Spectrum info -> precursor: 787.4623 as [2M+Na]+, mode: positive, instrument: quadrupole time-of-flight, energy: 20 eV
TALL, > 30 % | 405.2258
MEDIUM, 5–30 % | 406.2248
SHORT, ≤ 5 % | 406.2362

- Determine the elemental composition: C22H30N4O2
- Give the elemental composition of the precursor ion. C44H60N8NaO4+
